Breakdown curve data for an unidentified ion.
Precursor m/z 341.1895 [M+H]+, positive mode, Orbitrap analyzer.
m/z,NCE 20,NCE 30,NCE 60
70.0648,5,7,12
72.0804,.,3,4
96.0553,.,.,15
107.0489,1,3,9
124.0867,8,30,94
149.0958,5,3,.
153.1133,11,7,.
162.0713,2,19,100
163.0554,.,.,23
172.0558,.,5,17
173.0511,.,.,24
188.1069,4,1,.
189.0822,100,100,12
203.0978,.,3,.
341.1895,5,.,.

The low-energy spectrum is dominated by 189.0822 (C11H10FN2+), the high-energy spectrum by 162.0713 (C10H9FN+).
Give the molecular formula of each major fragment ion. 189.0822 C11H10FN2+; 173.0511 C10H6FN2+; 172.0558 C11H7FN+; 162.0713 C10H9FN+; 153.1133 C7H13N4+; 124.0867 C6H10N3+; 96.0553 C4H6N3+
What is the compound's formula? C18H21FN6
Structure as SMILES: CCn1nc(C)c(CN2CCc3[nH]cnc3C2c2ccc(F)cc2)n1
